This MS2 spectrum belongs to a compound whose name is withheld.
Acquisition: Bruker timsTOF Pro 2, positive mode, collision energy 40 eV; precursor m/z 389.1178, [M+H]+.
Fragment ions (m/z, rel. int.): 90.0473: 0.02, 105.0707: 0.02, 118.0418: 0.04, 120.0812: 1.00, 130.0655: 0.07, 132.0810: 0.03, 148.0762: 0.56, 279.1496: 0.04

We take [M+H]+, so the intact neutral weighs 389.1178 - 1.0073 = 388.1105 Da.
Elemental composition C19H20N2O5S (+3.2 ppm, RDBE 11), picked from 164 formulas within 10 ppm.
Breaking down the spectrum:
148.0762 C9H10NO+, loss of C10H11NO4S
130.0655 C9H8N+, loss of C10H13NO5S
120.0812 C8H10N+, loss of C11H11NO5S
118.0418 C8H6O+, loss of C11H15N2O4S
Interpreted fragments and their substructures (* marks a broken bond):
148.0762 *Cc1ccc(C(=O)NC)cc1
130.0655 *C1c2ccccc2CCN1*
118.0418 *Cc1ccc(C(*)=O)cc1
Note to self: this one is CNC(=O)c1ccc(CS(=O)(=O)N2CCc3ccccc3C2C(=O)O)cc1, C19H20N2O5S.
Stereochemistry: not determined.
